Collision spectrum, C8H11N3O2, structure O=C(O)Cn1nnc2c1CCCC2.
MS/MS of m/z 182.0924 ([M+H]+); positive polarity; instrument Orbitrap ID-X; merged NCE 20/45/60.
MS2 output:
TALL [> 30 %]	182.0924 [C8H12N3O2+]
MEDIUM [5–30 %]	67.0539, 79.0539, 81.0695, 124.0866 [C6H10N3+]
SHORT [≤ 5 %]	53.0383 [C4H5+], 55.0540 [C4H7+], 58.0284, 68.0617, 69.0695, 80.0491, 95.0488, 108.0805
